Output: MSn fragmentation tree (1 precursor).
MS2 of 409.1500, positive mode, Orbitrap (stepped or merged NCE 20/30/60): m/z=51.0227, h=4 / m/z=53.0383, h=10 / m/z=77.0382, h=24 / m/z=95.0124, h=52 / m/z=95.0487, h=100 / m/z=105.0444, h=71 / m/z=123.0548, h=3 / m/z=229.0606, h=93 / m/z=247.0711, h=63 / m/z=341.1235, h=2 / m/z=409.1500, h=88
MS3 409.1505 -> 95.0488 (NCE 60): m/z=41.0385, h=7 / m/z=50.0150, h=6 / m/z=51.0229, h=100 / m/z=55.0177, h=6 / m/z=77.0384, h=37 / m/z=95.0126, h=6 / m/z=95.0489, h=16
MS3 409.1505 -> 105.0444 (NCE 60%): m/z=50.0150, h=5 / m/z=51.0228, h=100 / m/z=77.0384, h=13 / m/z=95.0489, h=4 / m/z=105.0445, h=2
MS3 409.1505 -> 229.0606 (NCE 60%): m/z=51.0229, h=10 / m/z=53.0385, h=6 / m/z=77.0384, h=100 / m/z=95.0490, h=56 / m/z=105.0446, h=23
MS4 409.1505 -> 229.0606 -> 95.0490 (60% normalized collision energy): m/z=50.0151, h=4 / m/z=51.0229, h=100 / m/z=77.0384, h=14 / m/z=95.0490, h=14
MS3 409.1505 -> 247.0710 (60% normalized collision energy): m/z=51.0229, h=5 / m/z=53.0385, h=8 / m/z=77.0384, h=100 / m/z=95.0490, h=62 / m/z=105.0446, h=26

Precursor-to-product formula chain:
C21H21N4O5+ -(C15H16N2O5)-> C6H5N2+
C21H21N4O5+ -(C9H12N2O2)-> C12H9N2O3+
What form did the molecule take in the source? [M+H]+. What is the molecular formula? C21H20N4O5. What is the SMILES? COc1cc(=O)n(-c2ccccc2)nc1C(=O)N1CCN(C(=O)c2ccco2)CC1.
